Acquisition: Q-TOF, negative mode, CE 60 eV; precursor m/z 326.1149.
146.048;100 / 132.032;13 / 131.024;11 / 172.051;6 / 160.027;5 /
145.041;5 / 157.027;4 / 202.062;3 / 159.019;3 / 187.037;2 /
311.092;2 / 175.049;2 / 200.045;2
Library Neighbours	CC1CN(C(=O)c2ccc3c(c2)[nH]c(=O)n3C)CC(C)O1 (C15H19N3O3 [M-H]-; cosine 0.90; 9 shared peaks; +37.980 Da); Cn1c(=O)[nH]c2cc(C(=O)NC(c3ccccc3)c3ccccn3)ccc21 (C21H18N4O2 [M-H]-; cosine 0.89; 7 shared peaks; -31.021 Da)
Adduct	[M-H]-
Candidate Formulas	C17H17N3O4 (+0.8 ppm), C11H23Cl2N5O2 (-2.2 ppm), C10H14F5N7 (-2.8 ppm), C11H19F2N3O6 (-6.2 ppm), C10H22N3O7P (+8.1 ppm); 51 CHNOPSFCl formulas within 10 ppm
Formula	C17H17N3O4
Smiles	Cn1c(=O)[nH]c2ccc(C(=O)N3CCOC(c4ccco4)C3)cc21
